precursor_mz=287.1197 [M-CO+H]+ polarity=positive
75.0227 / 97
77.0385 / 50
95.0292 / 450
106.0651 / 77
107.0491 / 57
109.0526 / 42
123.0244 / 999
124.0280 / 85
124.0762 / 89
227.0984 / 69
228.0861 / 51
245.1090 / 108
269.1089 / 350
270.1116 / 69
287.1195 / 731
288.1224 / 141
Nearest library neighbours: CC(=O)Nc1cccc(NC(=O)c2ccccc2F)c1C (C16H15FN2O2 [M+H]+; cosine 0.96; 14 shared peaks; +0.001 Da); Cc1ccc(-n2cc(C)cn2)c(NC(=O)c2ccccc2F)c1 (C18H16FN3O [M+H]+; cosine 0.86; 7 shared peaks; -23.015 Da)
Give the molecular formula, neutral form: C14H16F2N2O4
Mass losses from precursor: H2O (water) to 269.1089
Enter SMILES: CC(C)N(CC(=O)O)C(=O)CNC(=O)c1ccc(F)cc1F
Instrument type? Bruker timsTOF Pro 2
Which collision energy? stepped 20/40/60 eV
Collision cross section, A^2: 162.7
